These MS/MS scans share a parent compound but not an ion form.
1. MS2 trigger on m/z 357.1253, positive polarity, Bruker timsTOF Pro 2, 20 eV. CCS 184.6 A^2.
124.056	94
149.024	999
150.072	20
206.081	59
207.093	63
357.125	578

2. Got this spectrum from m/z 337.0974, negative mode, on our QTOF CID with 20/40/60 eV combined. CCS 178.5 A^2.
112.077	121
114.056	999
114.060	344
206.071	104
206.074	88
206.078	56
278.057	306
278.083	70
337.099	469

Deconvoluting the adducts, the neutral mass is 356.1180 from 357.1253 as [M+H]+; 356.1152 from 337.0974 as [M-H-H2O]-.
Q: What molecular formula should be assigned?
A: C19H17FN2O4
Q: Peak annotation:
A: from the [M-H-H2O]- precursor, 206.071 C10H10N2O3-, 114.056 C5H8NO2-
Q: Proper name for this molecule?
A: 4-{[1-(2-fluorophenyl)-2-oxopyrrolidin-3-yl](methyl)carbamoyl}benzoic acid
Q: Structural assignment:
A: CN(C(=O)c1ccc(C(=O)O)cc1)C1CCN(c2ccccc2F)C1=O
